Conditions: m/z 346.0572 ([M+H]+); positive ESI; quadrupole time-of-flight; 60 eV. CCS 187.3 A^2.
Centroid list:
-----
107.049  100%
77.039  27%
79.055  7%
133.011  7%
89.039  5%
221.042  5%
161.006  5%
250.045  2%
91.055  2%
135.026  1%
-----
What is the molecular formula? C17H15NO3S2. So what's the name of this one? N-[(4-methanesulfonylphenyl)methyl]-1-benzothiophene-3-carboxamide. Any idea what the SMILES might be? c12ccccc1scc2C(=O)NCc1ccc(S(C)(=O)=O)cc1.
